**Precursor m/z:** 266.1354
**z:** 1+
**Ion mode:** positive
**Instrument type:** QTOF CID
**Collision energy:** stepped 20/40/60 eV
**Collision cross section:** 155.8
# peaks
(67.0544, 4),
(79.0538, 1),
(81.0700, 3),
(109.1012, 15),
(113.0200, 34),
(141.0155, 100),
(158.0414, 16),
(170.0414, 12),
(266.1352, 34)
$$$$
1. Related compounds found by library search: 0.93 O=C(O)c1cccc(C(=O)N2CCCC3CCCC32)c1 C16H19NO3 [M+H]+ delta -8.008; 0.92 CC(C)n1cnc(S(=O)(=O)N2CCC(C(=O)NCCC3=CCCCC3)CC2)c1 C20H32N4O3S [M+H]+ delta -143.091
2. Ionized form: [M+H-CH3OH]+
3. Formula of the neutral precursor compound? C16H21F2NO2
4. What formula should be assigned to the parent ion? C15H18F2NO+
5. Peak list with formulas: 158.0414 C7H6F2NO+; 141.0155 C7H3F2O+; 113.0200 C6H3F2+
6. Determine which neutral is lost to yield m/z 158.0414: C8H12
7. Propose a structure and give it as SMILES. COCCC1(CNC(=O)c2cc(F)ccc2F)CCCC1
